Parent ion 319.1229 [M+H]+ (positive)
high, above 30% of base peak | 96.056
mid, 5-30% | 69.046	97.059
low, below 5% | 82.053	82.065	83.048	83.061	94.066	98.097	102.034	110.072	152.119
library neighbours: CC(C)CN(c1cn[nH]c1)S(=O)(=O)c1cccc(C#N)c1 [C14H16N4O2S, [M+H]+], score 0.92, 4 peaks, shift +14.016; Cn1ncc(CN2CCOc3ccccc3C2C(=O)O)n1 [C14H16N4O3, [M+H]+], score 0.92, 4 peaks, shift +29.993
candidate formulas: C15H18N4O2S (+1.8 ppm), C12H24F2O3S2 (+6.7 ppm), C16H19N2O3P (+7.2 ppm); 58 CHNOPSFCl formulas within 10 ppm
formula: C15H18N4O2S
fragments: 96.056 C4H6N3+; 69.046 C3H5N2+
groups: nitrile; sulfonamide; benzene ring; pyrazole
smiles: CC(C)CCN(c1cn[nH]c1)S(=O)(=O)c1cccc(C#N)c1
name: 3-cyano-N-(3-methylbutyl)-N-(1H-pyrazol-4-yl)benzene-1-sulfonamide
instrument: Bruker timsTOF Pro 2
collision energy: 60 eV
ccs: 184.1
